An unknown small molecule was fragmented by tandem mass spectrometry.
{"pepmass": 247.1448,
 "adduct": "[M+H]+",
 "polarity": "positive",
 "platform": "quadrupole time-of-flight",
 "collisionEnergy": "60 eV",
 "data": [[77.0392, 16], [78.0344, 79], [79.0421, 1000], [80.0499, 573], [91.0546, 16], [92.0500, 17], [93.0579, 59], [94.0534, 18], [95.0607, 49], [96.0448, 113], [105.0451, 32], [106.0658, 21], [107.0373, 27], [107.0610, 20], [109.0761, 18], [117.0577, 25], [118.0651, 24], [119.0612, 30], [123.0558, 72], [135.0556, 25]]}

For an [M+H]+ ion, the uncharged species has mass 247.1448 - 1.0073 = 246.1375 Da.
For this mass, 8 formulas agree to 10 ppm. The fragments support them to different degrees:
C7H18N8S 0.0 ppm, 84%
C14H18N2O2 +2.8 ppm, 100%
C7H15FN8O +9.1 ppm, 96%
Top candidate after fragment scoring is C14H18N2O2 at +2.8 ppm with RDBE 7.
My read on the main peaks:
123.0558 C6H7N2O+, loss of C8H12O
96.0448 C5H6NO+, loss of C9H13NO
80.0499 C5H6N+, loss of C9H13NO2
79.0421 C5H5N+, loss of C9H14NO2
78.0344 C5H4N+, loss of C9H15NO2
Bond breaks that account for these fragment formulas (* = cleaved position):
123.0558 *NC(=O)c1ccncc1
96.0448 *NCC1CCOC1*
80.0499 *c1ccncc1
79.0421 *c1ccncc1
Spectrum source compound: C=C(C)C1OCCC1CNC(=O)c1ccncc1, C14H18N2O2.
